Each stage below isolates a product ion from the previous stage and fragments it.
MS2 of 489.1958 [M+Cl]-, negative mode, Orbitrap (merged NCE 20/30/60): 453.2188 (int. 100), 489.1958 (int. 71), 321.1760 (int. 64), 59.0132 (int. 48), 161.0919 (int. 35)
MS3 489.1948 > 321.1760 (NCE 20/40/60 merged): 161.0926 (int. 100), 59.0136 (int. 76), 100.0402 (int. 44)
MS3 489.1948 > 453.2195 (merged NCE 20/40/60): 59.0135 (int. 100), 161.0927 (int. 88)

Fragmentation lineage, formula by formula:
C17H34ClN4O10- -(C5H9ClO4)-> C12H25N4O6-
C17H34ClN4O10- -(ClH)-> C17H33N4O10-
Predicted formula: C17H34N4O10. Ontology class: Organooxygen compounds / Carbohydrates and carbohydrate conjugates. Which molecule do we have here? ribostamycin. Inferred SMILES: NCC1OC(OC2C(N)CC(N)C(O)C2OC2OC(CO)C(O)C2O)C(N)C(O)C1O. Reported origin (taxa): Streptomyces ribosidificus, Streptomyces fradiae.
